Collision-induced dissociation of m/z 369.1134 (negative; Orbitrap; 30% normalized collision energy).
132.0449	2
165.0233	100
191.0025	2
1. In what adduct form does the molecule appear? [M-H]-
2. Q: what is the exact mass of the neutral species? 370.1212
3. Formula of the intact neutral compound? C17H18N6O2S
4. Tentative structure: CN(C)C(=O)Cc1ccccc1NC(=O)Nc1cn[nH]c1-c1nccs1
